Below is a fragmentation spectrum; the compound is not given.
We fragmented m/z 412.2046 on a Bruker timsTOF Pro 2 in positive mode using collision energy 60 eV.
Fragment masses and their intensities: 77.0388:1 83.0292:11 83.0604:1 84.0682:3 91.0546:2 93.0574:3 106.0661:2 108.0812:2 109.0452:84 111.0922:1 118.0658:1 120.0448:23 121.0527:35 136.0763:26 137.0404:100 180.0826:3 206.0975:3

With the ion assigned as [M+H]+, the free molecule has mass 412.2046 - 1.0073 = 411.1973.
Of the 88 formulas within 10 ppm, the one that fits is C23H26FN3O3 (+3.7 ppm, RDBE 12).
Proposed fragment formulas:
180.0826 C10H11FNO+, loss of C13H16N2O2
137.0404 C8H6FO+, loss of C15H21N3O2
121.0527 C7H7NO+, loss of C16H20FN2O2
120.0448 C7H6NO+, loss of C16H21FN2O2
109.0452 C7H6F+, loss of C16H21N3O3; fluorobenzyl
84.0682 C4H8N2+, loss of C19H19FNO3
Possible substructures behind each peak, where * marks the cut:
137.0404 *C(=O)c1ccc(C)c(F)c1
121.0527 *N(*)c1ccccc1OC
120.0448 *N(*)c1ccccc1OC
109.0452 *c1ccc(C)c(F)c1
Verdict: c1c(C(=O)N2CCN(C3CCN(c4ccccc4OC)C3=O)CC2)ccc(C)c1F (formula C23H26FN3O3).
